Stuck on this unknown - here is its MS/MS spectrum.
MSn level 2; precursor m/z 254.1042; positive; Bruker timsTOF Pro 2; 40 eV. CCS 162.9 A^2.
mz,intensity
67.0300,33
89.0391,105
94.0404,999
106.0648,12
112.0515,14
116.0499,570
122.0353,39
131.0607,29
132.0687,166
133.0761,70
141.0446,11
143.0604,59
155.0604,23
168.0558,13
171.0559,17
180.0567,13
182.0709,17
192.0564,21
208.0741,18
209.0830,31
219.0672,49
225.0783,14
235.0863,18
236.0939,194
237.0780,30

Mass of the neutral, [M+H]+ basis: 254.1042 - 1.0073 = 253.0969 Da
10 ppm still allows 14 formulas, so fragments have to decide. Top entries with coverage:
C13H11N5O +2.2 ppm, 90%
C10H12FN5O2 -2.3 ppm, 80%
C11H16N3O2P -4.3 ppm, 77%
C12H16ClN3O -5.0 ppm, 77%
C8H11F4N5 +7.4 ppm, 49%
Fragment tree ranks C13H11N5O first (+2.2 ppm, RDBE 11).
Top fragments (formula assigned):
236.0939 C13H10N5+, loss of water (H2O)
219.0672 C13H7N4+, loss of H5NO
209.0830 C12H9N4+, loss of formamide (or NH3 + CO) (CH3NO)
143.0604 C9H7N2+, loss of C4H5N3O
133.0761 C8H9N2+, loss of C5H3N3O
132.0687 C8H8N2+, loss of C5H4N3O
122.0353 C5H4N3O+, loss of C8H8N2
116.0499 C8H6N+, loss of C5H6N4O
94.0404 C4H4N3+, loss of C9H8N2O
Substructure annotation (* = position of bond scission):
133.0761 *Nc1ccc2[nH]ccc2c1
132.0687 *Nc1ccc2[nH]ccc2c1
122.0353 *C(=O)c1nccnc1N
116.0499 *c1ccc2[nH]ccc2c1
In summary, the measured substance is Nc1nccnc1C(=O)Nc1ccc2[nH]ccc2c1, of composition C13H11N5O.
Heads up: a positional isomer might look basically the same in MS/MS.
